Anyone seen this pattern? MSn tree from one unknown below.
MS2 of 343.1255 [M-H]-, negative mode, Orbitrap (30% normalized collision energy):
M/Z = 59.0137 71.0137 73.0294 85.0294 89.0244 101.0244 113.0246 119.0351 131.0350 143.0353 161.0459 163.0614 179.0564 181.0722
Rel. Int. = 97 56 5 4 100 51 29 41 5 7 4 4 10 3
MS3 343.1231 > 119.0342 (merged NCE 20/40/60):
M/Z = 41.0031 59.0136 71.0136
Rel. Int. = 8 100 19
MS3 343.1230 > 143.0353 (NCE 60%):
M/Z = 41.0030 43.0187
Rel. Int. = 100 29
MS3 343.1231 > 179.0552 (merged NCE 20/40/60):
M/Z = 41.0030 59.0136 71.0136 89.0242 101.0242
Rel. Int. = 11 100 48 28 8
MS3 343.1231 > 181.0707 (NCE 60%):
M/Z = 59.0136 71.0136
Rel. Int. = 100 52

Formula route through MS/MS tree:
C12H23O11- -(C8H16O7)-> C4H7O4-
C12H23O11- -(C6H16O7)-> C6H7O4-
C12H23O11- -(C6H12O5)-> C6H11O6-
C12H23O11- -(C6H10O5)-> C6H13O6-
What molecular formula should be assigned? C12H24O11
Natural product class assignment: Carbohydrates > Saccharides > Disaccharides
Candidate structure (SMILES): OCC(O)C(O)C(OC1OC(CO)C(O)C(O)C1O)C(O)CO
Biological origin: Helianthus annuus
